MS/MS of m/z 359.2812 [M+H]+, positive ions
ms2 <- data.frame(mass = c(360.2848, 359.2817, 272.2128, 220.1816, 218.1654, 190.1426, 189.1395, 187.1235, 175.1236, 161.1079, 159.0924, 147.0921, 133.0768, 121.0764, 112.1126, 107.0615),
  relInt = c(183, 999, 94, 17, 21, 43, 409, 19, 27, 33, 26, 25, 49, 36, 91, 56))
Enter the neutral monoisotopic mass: 358.2733. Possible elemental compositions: C21H34N4O (+1.8 ppm), C19H39N2O2P (-2.8 ppm), C21H42S2 (+3.2 ppm), C16H34F4N4 (+5.5 ppm); 11 CHNOPSFCl formulas within 10 ppm. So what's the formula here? C21H34N4O. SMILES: CC(C)N1CCCC(N(C)CCC2CCN(c3ccncc3)CC2)C1=O. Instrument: Bruker timsTOF Pro 2. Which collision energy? 20/40/60 eV combined. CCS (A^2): 186.2.
